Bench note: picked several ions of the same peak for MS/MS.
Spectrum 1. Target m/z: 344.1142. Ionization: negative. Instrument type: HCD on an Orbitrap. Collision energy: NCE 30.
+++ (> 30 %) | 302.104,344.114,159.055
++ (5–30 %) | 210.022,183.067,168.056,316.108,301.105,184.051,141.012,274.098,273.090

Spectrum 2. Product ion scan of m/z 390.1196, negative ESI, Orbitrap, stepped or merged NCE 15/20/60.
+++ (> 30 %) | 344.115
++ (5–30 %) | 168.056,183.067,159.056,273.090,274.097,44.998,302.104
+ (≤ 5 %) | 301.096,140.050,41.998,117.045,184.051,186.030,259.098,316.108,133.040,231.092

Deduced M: 345.1215 from 344.1142 as [M-H]-, 345.1214 from 390.1196 as [M+HCOO]-.
Formula: C19H15N5O2
Fragments: from the [M+HCOO]- precursor, 344.115 C19H14N5O2-; 302.104 C17H12N5O-; 184.051 C10H6N3O-; 117.045 C7H5N2-; 41.998 CNO-
Name: N-(3-{3-[3-(1H-PYRAZOL-5-YL)PHENYL]-1,2,4-OXADIAZOL-5-YL}PHENYL)ACETAMIDE
Smiles: CC(=O)Nc1cccc(-c2nc(-c3cccc(-c4ccn[nH]4)c3)no2)c1
